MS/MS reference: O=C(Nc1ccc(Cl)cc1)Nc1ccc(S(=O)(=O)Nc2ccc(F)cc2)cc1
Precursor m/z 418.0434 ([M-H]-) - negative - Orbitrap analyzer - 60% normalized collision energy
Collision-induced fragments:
Intense (over 30%): m/z 107.0370	109.0327	110.0406 [C6H5FN-]	155.0039	172.9944	265.0443
Moderate (5 to 30%): m/z 91.0421 [C6H5N-]	201.0824
